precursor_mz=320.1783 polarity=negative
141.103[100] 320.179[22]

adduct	[M-H]-
candidate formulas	C17H24FN3O2 (+1.0 ppm), C14H25F2N3O3 (-2.6 ppm), C12H24F5N3O (+5.1 ppm), C17H27N3OS (-5.9 ppm); 16 CHNOPSFCl formulas within 10 ppm
formula	C17H24FN3O2
smiles	C1CC(CC(N)=O)CN(C(=O)NC(C)c2ccc(C)c(F)c2)C1
instrument	Bruker timsTOF Pro 2
collision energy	20 eV
ccs	179.5
